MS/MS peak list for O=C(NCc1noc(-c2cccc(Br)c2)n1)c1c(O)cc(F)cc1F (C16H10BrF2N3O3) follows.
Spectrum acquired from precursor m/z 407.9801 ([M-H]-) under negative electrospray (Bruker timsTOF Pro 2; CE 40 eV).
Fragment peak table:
78.9189 8.3, 143.0254 5.0, 222.9513 100.0
